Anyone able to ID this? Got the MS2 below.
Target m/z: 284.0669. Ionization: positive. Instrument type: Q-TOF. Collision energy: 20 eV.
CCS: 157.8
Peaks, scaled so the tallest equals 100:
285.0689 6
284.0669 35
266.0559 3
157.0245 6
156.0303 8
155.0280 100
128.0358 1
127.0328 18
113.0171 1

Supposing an [M+H]+ ion, M works out to 284.0669 - 1.0073 = 283.0596 Da.
formula_candidates=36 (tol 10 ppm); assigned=C12H11F2N3OS; error=+1.9 ppm; rdbe=8
So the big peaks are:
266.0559 C12H10F2N3S+, loss of water (H2O)
155.0280 C6H7N2OS+, loss of C6H5F2N
127.0328 C5H7N2S+, loss of C7H5F2NO
Matched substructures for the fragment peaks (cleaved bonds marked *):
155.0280 *C(=O)CSc1nccn1C
127.0328 *CSc1nccn1C
Compound: N-(2,6-difluorophenyl)-2-[(1-methyl-1H-imidazol-2-yl)sulfanyl]acetamide. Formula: C12H11F2N3OS. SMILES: c1ccc(F)c(NC(=O)CSc2nccn2C)c1F.
